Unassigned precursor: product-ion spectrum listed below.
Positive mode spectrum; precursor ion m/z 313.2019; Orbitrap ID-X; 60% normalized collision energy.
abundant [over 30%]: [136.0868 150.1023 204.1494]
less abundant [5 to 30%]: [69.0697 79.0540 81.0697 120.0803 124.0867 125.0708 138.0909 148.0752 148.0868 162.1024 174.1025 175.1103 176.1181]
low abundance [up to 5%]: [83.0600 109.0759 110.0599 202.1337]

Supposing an [M+H]+ ion, M works out to 313.2019 - 1.0073 = 312.1946 Da.
Formula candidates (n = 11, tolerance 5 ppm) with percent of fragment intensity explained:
C8H22F2N10O 0.0 ppm, 48%
C18H24N4O -1.2 ppm, 100%
C10H26ClFN8 -2.2 ppm, 26%
C11H21FN10 +3.7 ppm, 91%
C15H25FN4O2 -4.9 ppm, 98%
Tie-break: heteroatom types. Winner C18H24N4O (-1.2 ppm, RDBE 9); runner-up C15H25FN4O2 needs more element kinds.
MS2 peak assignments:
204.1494 C12H18N3+, loss of C6H7NO
176.1181 C10H14N3+, loss of C8H11NO
162.1024 C9H12N3+, loss of C9H13NO
150.1023 C8H12N3+, loss of C10H13NO
148.0752 C9H10NO+, loss of C9H15N3
136.0868 C7H10N3+, loss of C11H15NO
120.0803 C8H10N+, loss of C10H15N3O
Q: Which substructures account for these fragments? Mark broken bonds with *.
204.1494 *CC1CCN(c2nc(C)cc(C)n2)CC1
The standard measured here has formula C18H24N4O and structure Cc1cc(C)nc(N2CCC(COc3ncccc3C)CC2)n1.
